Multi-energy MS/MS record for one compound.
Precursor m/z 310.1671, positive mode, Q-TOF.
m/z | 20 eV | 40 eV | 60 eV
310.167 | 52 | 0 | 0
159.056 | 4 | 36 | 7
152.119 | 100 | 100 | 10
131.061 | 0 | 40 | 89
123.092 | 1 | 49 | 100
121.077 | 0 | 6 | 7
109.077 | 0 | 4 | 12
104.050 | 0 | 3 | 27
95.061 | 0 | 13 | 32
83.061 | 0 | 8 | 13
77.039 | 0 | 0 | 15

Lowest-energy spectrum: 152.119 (C8H14N3+) on top. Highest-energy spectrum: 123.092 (C7H11N2+) on top.
Q: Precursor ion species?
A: [M+H]+
Q: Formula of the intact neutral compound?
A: C17H19N5O
Q: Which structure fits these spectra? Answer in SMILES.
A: Cn1ccnc1C1CCN(C(=O)Cc2n[nH]c3ccccc23)C1
